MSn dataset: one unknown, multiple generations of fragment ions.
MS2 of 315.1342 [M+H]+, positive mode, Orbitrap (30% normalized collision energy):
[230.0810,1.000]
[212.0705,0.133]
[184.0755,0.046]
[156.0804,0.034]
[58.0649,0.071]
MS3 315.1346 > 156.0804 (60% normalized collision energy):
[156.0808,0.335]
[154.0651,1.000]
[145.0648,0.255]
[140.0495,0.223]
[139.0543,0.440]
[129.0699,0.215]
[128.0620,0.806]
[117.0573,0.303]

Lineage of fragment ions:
C17H19N2O4+ -(C6H9NO4)-> C11H10N+
Question: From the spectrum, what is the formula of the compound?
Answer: C17H18N2O4
Question: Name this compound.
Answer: 2-methyl-2-({3-[(pyridin-3-yl)methoxy]phenyl}formamido)propanoic acid
Question: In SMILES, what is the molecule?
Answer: CC(C)(NC(=O)c1cccc(OCc2cccnc2)c1)C(=O)O
